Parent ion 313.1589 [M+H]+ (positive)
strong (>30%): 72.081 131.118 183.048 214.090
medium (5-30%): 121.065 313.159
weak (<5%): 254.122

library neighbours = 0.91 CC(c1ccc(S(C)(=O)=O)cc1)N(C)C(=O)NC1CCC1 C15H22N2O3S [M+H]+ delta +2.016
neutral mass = 312.1508
candidate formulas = C15H24N2O3S (+2.8 ppm), C20H21FO2 (-3.0 ppm), C14H26ClFO4 (+4.0 ppm), C11H24N2O8 (-5.3 ppm), C12H22F2N2O5 (+6.2 ppm); 34 CHNOPSFCl formulas within 10 ppm
formula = C15H24N2O3S
fragments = 214.090 C10H16NO2S+, 183.048 C9H11O2S+, 131.118 C6H15N2O+
name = 2-amino-N-[1-(4-methanesulfonylphenyl)ethyl]-N-methylpentanamide
smiles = CCCC(N)C(=O)N(C)C(C)c1ccc(S(C)(=O)=O)cc1
instrument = Bruker timsTOF Pro 2
collision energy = 20 eV
ccs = 179.6
